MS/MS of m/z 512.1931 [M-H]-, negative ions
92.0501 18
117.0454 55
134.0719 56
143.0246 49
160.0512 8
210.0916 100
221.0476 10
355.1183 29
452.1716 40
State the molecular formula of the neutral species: C28H27N5O5
Which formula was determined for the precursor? C28H26N5O5-
Class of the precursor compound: Benzenoids > Benzene and substituted derivatives > Anilides
Structure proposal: C=Cc1cc(C(=O)Nc2ccc(C(=N)N)cc2)c(-c2ccc(C(=O)NCC3CC3)nc2C(=O)O)cc1OC
Name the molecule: Avoralstat
MS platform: Orbitrap ID-X
CE: NCE 60%
